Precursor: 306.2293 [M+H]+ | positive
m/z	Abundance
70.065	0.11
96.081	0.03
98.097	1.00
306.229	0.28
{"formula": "C16H27N5O", "smiles": "CCn1ccnc1C(=O)N1CCN(C2CCCN(C)C2)CC1", "instrument": "Bruker timsTOF Pro 2", "collision_energy": "stepped 20/40/60 eV", "ccs": "165.8"}
